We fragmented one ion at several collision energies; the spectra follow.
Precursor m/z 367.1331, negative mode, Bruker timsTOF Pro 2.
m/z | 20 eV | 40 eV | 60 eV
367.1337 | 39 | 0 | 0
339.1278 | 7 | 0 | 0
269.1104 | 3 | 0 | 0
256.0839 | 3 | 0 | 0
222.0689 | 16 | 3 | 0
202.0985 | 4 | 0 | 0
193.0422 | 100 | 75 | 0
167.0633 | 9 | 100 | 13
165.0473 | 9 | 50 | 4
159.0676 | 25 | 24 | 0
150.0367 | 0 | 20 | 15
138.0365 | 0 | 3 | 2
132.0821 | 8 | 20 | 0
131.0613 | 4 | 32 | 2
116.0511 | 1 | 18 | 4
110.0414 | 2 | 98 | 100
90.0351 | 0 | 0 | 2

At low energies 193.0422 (C9H6FN2O2-) dominates the spectrum; 110.0414 (C6H5FN-) does so at high energies.
{"adduct": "[M-H]-", "fragments": "193.0422 C9H6FN2O2-; 167.0633 C8H8FN2O-; 165.0473 C8H6FN2O-; 159.0676 C8H7N4-; 150.0367 C8H5FNO-; 131.0613 C8H7N2-; 116.0511 C8H6N-; 110.0414 C6H5FN-", "formula": "C18H17FN6O2", "smiles": "Cc1ccccc1-c1nnn(CC(=O)NCC(=O)Nc2ccc(F)cc2)n1", "name": "N-{[(4-fluorophenyl)carbamoyl]methyl}-2-[5-(2-methylphenyl)-2H-1,2,3,4-tetrazol-2-yl]acetamide"}
